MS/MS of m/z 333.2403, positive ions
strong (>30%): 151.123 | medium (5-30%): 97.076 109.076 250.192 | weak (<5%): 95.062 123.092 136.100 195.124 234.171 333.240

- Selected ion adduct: [M+H]+
- Proposed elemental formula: C17H28N6O
- Key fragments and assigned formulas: 250.192 C14H24N3O+; 151.123 C9H15N2+; 97.076 C5H9N2+
- Tentative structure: O(C)C1CC(c2nncn2C)N(Cc2cn(C)nc2C(C)(C)C)C1
- Instrument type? Bruker timsTOF Pro 2
- Which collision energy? 20/40/60 eV combined
- CCS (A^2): 260.5
